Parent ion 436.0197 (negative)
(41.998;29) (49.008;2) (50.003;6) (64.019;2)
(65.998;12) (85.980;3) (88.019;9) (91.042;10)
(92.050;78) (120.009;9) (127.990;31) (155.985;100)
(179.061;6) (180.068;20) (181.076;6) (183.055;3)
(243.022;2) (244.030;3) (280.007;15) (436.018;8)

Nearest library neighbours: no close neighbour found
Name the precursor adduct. [M-H]-
Which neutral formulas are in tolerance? C15H12Cl2F3N5O3 (+0.1 ppm), C18H16ClN3O4S2 (-0.2 ppm), C10H17ClF4NO9P (+1.0 ppm), C10H14F3N5O7S2 (-3.9 ppm), C10H20ClF3NO8PS (-4.1 ppm); 159 CHNOPSFCl formulas within 5 ppm
Neutral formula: C18H16ClN3O4S2
Structure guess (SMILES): Nc1cc(Cl)c(S(=O)(=O)Nc2ccccc2)cc1S(=O)(=O)Nc1ccccc1
Compound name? 4-amino-6-chloro-N1,N3-diphenylbenzene-1,3-disulfonamide
Which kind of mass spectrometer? Orbitrap ID-X, MSn scans merged into one pseudo-MS2
Which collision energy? stepped or merged NCE 20/40/45/60
